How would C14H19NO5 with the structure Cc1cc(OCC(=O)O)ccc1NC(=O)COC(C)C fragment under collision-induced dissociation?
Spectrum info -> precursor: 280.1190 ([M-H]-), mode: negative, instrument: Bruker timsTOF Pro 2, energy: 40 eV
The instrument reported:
222.114 100 C12H16NO3-
207.089 6 C11H13NO3-
180.067 3 C9H10NO3-
162.056 8 C9H8NO2-
161.048 4 C9H7NO2-
148.040 9 C8H6NO2-
147.032 20
134.061 2 C8H8NO-
134.024 14 C7H4NO2-
132.044 5 C8H6NO-
121.053 49 C7H7NO-
120.045 5 C7H6NO-
107.050 5 C7H7O-
107.038 4
106.066 2 C7H8N-
CCS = 173.3
